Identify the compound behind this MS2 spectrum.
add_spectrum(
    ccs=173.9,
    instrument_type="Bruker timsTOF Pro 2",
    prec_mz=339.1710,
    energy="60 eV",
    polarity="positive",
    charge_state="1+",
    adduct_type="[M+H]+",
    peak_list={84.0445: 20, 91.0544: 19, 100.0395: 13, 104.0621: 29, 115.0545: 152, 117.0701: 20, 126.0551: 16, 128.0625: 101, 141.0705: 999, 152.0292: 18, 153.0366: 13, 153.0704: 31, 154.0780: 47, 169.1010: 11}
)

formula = C20H22N2O3
smiles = CC(Cc1ccc2ccccc2c1)NC(=O)CCN1C(=O)CCC1=O
